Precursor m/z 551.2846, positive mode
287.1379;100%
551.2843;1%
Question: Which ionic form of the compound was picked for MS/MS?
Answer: [2M+Na]+
Question: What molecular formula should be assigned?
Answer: C14H20N2O3
Question: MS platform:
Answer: Bruker timsTOF Pro 2
Question: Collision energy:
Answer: 20/40/60 eV combined
Question: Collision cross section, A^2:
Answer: 279.4
